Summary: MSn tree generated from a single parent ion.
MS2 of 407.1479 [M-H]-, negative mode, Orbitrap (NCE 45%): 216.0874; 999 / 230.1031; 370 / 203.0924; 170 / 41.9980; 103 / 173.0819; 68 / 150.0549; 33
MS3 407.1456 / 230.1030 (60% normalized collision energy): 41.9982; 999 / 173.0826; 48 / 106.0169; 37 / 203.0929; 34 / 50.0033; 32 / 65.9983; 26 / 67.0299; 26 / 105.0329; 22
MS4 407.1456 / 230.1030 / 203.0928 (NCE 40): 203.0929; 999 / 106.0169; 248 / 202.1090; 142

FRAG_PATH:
C20H19N6O4-, minus C9H7NO3 gives C11H12N5O-, minus CHN gives C10H11N4O-
- Suggest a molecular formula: C20H20N6O4
- Best-matching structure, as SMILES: c1nc2nc(N3CCCC3)ncc2c(=O)n1CC(=O)Nc1ccc(C(=O)OC)cc1
